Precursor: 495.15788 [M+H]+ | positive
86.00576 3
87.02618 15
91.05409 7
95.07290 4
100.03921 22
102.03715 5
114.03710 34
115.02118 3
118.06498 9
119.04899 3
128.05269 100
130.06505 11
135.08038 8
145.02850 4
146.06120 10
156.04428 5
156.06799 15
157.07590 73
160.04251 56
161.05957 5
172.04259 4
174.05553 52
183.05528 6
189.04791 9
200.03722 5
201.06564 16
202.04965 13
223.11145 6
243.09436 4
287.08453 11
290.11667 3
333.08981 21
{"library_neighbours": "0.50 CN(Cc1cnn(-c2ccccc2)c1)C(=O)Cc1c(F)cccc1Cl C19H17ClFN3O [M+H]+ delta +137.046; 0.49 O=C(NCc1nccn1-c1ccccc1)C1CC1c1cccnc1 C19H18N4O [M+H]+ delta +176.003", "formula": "C26H26N2O6S", "class": "Organic acids and derivatives > Carboxylic acids and derivatives > Amino acids, peptides, and analogues", "smiles": "CC1(C)SC2C(NC(=O)C(C(=O)Oc3ccc4c(c3)CCC4)c3ccccc3)C(=O)N2C1C(=O)O", "name": "Carindacillin", "instrument": "Orbitrap ID-X", "collision_energy": "NCE 45%"}
